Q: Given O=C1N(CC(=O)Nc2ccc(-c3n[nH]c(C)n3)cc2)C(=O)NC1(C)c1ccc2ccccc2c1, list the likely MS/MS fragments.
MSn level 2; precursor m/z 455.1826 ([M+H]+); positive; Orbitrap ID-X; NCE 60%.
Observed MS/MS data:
mz[107.0603] = 2 / mz[129.0698] = 2 (C10H9+) / mz[134.0712] = 5 / mz[141.0698] = 100 (C11H9+)
mz[153.0572] = 4 (C11H7N+) / mz[153.0699] = 18 (C12H9+) / mz[154.0651] = 10 (C11H8N+) / mz[155.0491] = 4
mz[174.0902] = 2 / mz[175.0980] = 54 (C9H11N4+) / mz[181.0649] = 3 (C13H9O+) / mz[182.0731] = 5 (C13H10O+)
mz[182.0966] = 12 (C13H12N+) / mz[187.0980] = 5 (C10H11N4+) / mz[196.0758] = 19 (C13H10NO+) / mz[201.0772] = 7 (C10H9N4O+)
mz[210.0916] = 2 (C14H12NO+) / mz[225.1026] = 9 (C14H13N2O+) / mz[238.0741] = 4 / mz[258.0989] = 4 (C12H12N5O2+)
